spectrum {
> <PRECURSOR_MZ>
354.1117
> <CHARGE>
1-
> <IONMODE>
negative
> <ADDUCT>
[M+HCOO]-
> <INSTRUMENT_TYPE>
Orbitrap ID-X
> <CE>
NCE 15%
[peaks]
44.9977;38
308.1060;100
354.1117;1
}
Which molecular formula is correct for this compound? C16H20ClNO3. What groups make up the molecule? amide; alcohol; benzene ring; aryl chloride. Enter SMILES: O=C(NCC1(O)CCOCC1)C1(c2ccc(Cl)cc2)CC1.
